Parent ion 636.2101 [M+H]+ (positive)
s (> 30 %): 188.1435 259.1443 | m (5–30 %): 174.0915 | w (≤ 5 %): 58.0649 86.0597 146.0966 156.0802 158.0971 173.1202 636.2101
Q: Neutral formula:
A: C29H32F3N5O6S
Q: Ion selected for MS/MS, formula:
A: C29H33F3N5O6S+
Q: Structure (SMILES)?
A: CC1(C)C(=O)NC(=O)N1c1cc(C)c(CCS(=O)(=O)N2CCC3(CC2)N=C(c2ccc(OC(F)(F)F)cc2)NC3=O)c(C)c1
Q: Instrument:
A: Orbitrap ID-X
Q: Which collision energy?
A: NCE 20/45/60 merged
